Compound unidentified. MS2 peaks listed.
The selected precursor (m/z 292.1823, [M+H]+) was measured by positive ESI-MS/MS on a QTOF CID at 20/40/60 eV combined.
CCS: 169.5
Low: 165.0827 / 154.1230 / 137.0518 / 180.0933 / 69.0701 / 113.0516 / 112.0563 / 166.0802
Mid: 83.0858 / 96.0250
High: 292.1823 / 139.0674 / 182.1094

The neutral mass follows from [M+H]+ as 292.1823 - 1.0073 = 291.1750 Da.
Considering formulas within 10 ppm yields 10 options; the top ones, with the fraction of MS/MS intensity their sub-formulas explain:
C16H22FN3O +1.1 ppm, 100%
C14H27FNO2P -4.5 ppm, 89%
C9H19F2N9 +6.4 ppm, 90%
C11H25N5O2S +7.3 ppm, 97%
C16H22FN3O accounts for m/z 113.0516 as C5H6FN2+, something the runner-up C11H25N5O2S cannot do.
best_formula=C16H22FN3O ppm_error=+1.1 rdbe=7
Given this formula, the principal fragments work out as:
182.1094 C9H13FN3+, loss of C7H10O
165.0827 C9H10FN2+, loss of C7H13NO
154.1230 C9H16NO+, loss of C7H7FN2
139.0674 C7H8FN2+, loss of C9H15NO
96.0250 C5H3FN+, loss of C11H20N2O
83.0858 C6H11+, loss of C10H12FN3O
The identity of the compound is C=C(C)CC(C)C(=O)N1CCN(c2ccc(F)cn2)CC1, formula C16H22FN3O.
Stereoisomers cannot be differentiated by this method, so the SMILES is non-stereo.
